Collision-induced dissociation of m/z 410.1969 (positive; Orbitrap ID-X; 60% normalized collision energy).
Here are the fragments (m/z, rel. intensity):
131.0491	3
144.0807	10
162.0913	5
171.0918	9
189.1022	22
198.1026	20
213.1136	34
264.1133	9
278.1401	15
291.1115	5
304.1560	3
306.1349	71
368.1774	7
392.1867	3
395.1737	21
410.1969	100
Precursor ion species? [M+H]+. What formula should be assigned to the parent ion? C25H24N5O+. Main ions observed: 395.1737 C24H21N5O+, 306.1349 C17H16N5O+, 198.1026 C12H12N3+. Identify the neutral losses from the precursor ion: CH3 (a methyl radical) to 395.1737. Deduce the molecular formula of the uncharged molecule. C25H23N5O. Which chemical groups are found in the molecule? ketone, aniline nitrogen, benzene ring, pyrimidine. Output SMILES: CCc1ccc2nc(Nc3ncc4c(n3)CC(c3ccccc3)CC4=O)nc(C)c2c1.
